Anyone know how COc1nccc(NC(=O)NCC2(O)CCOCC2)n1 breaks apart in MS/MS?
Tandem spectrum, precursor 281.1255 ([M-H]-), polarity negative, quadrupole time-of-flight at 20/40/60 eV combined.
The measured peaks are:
high (above 30% of base peak): [124.0515 [C5H6N3O-] 156.0669 [C7H10NO3-]]
mid (5-30%): [109.0271]
